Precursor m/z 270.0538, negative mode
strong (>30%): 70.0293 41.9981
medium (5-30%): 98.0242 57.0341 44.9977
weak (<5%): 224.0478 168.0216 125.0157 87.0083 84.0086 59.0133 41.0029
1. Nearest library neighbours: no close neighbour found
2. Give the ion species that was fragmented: [M-H]-
3. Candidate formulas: C12H14ClNO4 (-0.2 ppm), C14H5N7 (+1.6 ppm), C8H12F3N3O2S (+3.1 ppm); 17 CHNOPSFCl formulas within 5 ppm
4. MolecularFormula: C12H14ClNO4
5. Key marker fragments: 59.0133 = acetate or sugar cross-ring ion, 41.9981 = cyanate
6. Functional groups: carboxylic acid; amide; alcohol; benzene ring; aryl chloride
7. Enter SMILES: Cc1ccc(C(=O)NCC(C)(O)C(=O)O)cc1Cl
8. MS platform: Orbitrap ID-X
9. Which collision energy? 60% (normalized)
